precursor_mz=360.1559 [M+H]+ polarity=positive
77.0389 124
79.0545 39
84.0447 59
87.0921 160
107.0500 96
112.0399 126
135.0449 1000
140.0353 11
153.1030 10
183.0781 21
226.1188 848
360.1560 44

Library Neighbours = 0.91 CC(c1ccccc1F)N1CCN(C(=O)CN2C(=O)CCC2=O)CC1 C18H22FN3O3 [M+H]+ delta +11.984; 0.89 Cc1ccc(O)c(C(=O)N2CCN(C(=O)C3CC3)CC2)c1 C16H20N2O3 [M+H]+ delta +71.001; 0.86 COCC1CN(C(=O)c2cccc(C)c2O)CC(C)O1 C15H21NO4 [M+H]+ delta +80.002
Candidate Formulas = C18H21N3O5 (+1.4 ppm), C10H26ClN7O3S (-5.6 ppm), C14H22F5N3S (+8.8 ppm); 71 CHNOPSFCl formulas within 10 ppm
Formula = C18H21N3O5
Fragments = 226.1188 C10H16N3O3+, 135.0449 C8H7O2+, 112.0399 C5H6NO2+, 87.0921 C4H11N2+, 77.0389 C6H5+
Smiles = Cc1ccc(C(=O)N2CCN(C(=O)CN3C(=O)CCC3=O)CC2)c(O)c1
Instrument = Bruker timsTOF Pro 2
Collision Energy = 20/40/60 eV combined
Ccs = 178.7
